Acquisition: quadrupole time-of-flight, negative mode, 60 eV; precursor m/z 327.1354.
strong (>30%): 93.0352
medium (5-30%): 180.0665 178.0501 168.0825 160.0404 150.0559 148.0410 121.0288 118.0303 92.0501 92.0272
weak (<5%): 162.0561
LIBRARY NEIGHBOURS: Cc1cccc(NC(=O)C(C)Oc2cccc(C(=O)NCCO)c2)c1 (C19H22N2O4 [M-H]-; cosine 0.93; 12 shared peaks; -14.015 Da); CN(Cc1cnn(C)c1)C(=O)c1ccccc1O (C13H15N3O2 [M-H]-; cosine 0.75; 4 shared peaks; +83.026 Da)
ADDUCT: [M-H]-
FORMULA: C18H20N2O4
FRAGMENTS: 180.0665 C9H10NO3-; 178.0501 C9H8NO3-; 150.0559 C8H8NO2-; 148.0410 C8H6NO2-; 121.0288 C7H5O2-; 93.0352 C6H5O-; 92.0501 C6H6N-; 92.0272 C6H4O-
SMILES: CC(Oc1cccc(C(=O)NCCO)c1)C(=O)Nc1ccccc1
